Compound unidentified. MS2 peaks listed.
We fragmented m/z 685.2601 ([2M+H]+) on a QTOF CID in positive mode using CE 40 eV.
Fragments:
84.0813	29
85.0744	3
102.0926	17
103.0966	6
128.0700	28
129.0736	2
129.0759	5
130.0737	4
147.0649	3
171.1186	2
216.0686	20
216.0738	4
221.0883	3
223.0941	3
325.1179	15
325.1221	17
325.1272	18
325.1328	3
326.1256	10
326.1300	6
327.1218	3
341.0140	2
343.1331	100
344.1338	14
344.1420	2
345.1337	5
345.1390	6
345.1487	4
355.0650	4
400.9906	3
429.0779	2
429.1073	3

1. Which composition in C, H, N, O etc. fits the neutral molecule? C15H22N2O5S
2. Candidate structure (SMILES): CS(=O)(=O)c1ccc(OCCNC(=O)N2CCCC(O)C2)cc1
